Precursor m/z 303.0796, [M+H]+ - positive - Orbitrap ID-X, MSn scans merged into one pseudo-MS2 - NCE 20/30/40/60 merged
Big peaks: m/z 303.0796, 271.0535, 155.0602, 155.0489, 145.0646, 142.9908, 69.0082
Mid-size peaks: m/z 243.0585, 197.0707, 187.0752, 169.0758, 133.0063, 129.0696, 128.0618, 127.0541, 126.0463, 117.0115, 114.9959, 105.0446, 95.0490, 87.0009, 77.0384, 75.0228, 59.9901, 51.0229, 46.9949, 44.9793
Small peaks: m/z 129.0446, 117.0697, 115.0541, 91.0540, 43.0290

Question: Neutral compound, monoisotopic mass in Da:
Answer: 302.0725
Question: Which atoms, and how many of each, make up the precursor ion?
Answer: C15H15N2O3S+
Question: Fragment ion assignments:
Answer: 271.0535 C14H11N2O2S+; 155.0602 C10H7N2+; 155.0489 C11H7O+; 145.0646 C10H9O+; 69.0082 C2HN2O+
Question: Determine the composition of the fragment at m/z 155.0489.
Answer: C11H7O+
Question: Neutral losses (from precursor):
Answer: CH4O (methanol) to 271.0535
Question: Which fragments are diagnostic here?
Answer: 77.0384 = phenyl
Question: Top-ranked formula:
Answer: C15H14N2O3S
Question: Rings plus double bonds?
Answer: 10
Question: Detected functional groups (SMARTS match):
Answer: ester; lactam; methoxy; thioether; benzene ring
Question: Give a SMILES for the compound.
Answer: COC(=O)C1=C(C)N=C2SCC(=O)N2C1c1ccccc1
